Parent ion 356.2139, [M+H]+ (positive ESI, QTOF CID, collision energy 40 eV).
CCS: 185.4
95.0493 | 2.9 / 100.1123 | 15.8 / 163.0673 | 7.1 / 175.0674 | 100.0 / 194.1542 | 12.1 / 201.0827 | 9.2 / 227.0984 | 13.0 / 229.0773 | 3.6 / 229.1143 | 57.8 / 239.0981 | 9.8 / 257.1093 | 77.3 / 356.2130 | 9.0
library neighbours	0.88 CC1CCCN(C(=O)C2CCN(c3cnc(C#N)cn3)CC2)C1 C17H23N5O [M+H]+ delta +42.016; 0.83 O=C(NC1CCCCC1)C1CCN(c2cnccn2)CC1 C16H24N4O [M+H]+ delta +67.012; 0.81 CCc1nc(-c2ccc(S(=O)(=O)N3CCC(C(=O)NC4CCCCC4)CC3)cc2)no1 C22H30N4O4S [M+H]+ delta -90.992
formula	C21H26FN3O
smiles	CC1CCN(C(=O)C2CCN(c3nccc4ccc(F)cc34)CC2)CC1
name	7-fluoro-1-[4-(4-methylpiperidine-1-carbonyl)piperidin-1-yl]isoquinoline
